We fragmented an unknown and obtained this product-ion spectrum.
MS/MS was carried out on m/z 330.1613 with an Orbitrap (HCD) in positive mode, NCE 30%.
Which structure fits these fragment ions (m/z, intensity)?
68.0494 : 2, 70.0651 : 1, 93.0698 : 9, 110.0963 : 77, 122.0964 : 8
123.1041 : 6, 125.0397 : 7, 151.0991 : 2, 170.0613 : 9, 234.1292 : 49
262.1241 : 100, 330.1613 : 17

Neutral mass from [M+H]+: 330.1613 - 1.0073 = 329.1540 Da.
Candidate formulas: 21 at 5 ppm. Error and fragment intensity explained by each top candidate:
C9H22F2N7O2P -0.1 ppm, 94%
C18H20FN3O2 +0.2 ppm, 100%
C8H18F3N9O2 +1.4 ppm, 94%
On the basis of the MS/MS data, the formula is C18H20FN3O2 (+0.2 ppm; 10 rings and double bonds).
Explained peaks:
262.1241 C15H17FNO2+, loss of C3H4N2
234.1292 C14H17FNO+, loss of C4H4N2O
170.0613 C8H9FNO2+, loss of C10H12N2
125.0397 C7H6FO+, loss of C11H15N3O
122.0964 C8H12N+, loss of C10H9FN2O2
110.0963 C7H12N+, loss of C11H9FN2O2
93.0698 C7H9+, loss of C11H12FN3O2
The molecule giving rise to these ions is O=C(COc1ccccc1F)N1C2CCC1CC(n1cccn1)C2 (C18H20FN3O2).
